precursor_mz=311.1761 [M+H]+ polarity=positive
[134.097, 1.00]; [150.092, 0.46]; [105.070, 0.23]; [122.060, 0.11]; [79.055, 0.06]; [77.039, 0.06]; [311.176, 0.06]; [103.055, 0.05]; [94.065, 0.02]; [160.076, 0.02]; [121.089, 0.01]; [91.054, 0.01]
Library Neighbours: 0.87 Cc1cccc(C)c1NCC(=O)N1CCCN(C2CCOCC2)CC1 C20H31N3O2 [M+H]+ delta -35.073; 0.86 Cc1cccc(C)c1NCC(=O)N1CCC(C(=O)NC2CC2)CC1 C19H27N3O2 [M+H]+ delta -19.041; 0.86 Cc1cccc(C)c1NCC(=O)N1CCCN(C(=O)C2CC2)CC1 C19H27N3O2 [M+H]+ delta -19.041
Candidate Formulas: C11H24ClFN6O (+1.3 ppm), C19H22N2O2 (+2.2 ppm), C12H27FN4S2 (+8.7 ppm); 25 CHNOPSFCl formulas within 10 ppm
Formula: C19H22N2O2
Fragments: 150.092 C9H12NO+; 134.097 C9H12N+; 122.060 C7H8NO+; 105.070 C8H9+; 79.055 C6H7+
Smiles: Cc1cccc(C)c1NCC(=O)N1CCCc2cccc(O)c21
Name: 2-[(2,6-dimethylphenyl)amino]-1-(8-hydroxy-1,2,3,4-tetrahydroquinolin-1-yl)ethan-1-one
Instrument: Bruker timsTOF Pro 2
Collision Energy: 20/40/60 eV combined
Ccs: 175.2
